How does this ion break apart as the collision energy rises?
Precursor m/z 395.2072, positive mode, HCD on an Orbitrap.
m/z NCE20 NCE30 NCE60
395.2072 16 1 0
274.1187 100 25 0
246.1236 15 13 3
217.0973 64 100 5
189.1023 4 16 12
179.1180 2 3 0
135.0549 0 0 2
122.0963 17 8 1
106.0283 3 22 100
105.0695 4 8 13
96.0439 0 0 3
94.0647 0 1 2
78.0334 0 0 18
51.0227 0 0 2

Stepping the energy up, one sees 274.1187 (C14H16N3O3+) lose its lead to 106.0283 (C6H4NO+).
Q: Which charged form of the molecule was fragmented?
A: [M+H]+
Q: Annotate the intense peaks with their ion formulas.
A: 274.1187 C14H16N3O3+, 246.1236 C13H16N3O2+, 217.0973 C12H13N2O2+, 189.1023 C11H13N2O+, 122.0963 C8H12N+, 106.0283 C6H4NO+, 105.0695 C8H9+, 78.0334 C5H4N+
Q: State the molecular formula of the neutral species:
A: C22H26N4O3
Q: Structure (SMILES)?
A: O=C(CNC(=O)C1CCCN(C(=O)c2ccncc2)C1)NCCc1ccccc1
